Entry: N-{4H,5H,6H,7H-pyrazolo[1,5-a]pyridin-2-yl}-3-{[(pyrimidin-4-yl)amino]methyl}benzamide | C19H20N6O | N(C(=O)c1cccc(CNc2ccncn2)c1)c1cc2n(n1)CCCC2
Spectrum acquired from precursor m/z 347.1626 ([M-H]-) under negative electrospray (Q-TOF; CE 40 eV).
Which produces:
|m/z|intensity|ion|
|-----|-----|-----|
|94.0413|100|C4H4N3-|
|106.0405|7|C5H4N3-|
|184.0884|27||
|197.0801|11|C11H9N4-|
|317.0565|3||
|320.1485|6|C18H18N5O-|
|347.1578|8|C19H19N6O-|
